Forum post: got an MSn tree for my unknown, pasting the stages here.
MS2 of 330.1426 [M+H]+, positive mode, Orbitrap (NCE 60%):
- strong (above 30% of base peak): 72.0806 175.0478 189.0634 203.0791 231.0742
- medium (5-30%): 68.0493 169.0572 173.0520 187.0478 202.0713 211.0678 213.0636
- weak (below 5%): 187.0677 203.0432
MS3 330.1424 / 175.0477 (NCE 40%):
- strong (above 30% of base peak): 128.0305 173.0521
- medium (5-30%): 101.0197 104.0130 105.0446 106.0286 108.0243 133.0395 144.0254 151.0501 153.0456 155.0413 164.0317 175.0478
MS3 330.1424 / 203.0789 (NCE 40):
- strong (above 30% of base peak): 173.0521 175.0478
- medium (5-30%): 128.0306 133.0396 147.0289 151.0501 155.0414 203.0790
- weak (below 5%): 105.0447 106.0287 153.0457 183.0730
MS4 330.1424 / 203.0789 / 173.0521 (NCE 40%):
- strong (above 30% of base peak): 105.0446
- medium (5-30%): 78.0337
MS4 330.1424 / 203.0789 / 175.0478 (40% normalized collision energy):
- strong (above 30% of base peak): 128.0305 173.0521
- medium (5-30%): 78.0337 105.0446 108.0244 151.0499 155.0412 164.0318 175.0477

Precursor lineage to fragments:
C15H19F3N3O2+, minus C8H13NO2 gives C7H6F3N2+
C15H19F3N3O2+, minus C6H9NO2 gives C9H10F3N2+, minus C2H4 gives C7H6F3N2+
{"formula": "C15H18F3N3O2", "smiles": "O=C(C1CN(c2cccc(C(F)(F)F)n2)CCO1)N1CCCC1"}
